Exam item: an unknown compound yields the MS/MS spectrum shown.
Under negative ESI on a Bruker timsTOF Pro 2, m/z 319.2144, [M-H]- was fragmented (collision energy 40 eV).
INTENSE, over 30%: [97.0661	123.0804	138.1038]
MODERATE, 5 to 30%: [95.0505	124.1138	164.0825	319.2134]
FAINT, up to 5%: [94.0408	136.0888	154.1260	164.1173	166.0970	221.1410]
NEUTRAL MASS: 320.2212
PRECURSOR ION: C17H27N4O2-
FORMULA: C17H28N4O2
GROUPS: urea; morpholine; pyrazole
SMILES: CCCc1cc(NC(=O)N2CCOC3(CCCCC3)C2)n(C)n1
